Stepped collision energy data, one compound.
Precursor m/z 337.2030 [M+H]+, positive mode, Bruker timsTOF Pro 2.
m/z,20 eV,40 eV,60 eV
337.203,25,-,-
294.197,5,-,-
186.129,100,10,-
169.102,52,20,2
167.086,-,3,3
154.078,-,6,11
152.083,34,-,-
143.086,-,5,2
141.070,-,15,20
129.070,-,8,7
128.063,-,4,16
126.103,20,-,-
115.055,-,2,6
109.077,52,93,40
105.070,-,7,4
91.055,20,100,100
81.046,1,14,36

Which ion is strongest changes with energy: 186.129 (C13H16N+) at the low end, 91.055 (C7H7+) at the high end.
Q: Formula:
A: C20H24N4O
Q: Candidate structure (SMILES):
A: c1cc(CNC(=O)N2C3C=C(c4ccccc4)CC2CC3)nn1CC
